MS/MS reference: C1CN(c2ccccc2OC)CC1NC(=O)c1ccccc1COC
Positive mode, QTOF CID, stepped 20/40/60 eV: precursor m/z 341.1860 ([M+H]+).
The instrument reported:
strong (>30%): 91.0546 [C7H7+] 119.0495 [C8H7O+] 149.0602 [C9H9O2+] 176.1075 [C11H14NO+] 341.1867 [C20H25N2O3+]
medium (5-30%): 120.0474 133.0527 [C8H7NO+] 160.0761 [C10H10NO+] 161.0834 [C10H11NO+] 309.1598 [C19H21N2O2+]
weak (<5%): 105.0580 [C7H7N+] 174.0917 [C11H12NO+]
CCS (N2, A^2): 182.3
